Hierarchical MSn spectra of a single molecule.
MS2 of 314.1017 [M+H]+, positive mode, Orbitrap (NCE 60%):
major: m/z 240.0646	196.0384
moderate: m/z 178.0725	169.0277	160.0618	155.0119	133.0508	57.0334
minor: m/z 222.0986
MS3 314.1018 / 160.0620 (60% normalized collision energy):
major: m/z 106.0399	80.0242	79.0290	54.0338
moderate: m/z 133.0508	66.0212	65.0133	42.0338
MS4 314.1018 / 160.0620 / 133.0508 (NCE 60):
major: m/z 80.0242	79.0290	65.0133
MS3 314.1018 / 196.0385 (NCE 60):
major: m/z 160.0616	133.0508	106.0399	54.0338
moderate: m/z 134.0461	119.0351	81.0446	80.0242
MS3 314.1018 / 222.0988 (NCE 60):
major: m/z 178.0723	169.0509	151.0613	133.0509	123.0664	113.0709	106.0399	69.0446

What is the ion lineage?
C12H17ClN5O3+, minus C5H11ClO3 gives C7H6N5+, minus CHN gives C6H5N4+
C12H17ClN5O3+, minus C5H10O3 gives C7H7ClN5+
C12H17ClN5O3+, minus C3H5ClO gives C9H12N5O2+
Formula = C12H16ClN5O3
Smiles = OCC(O)Cn1cnc(Cl)c2nc(N3CCOCC3)nc1-2
Name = 3-[6-chloro-8-(4-morpholinyl)-3H-purin-3-yl]-1,2-propanediol
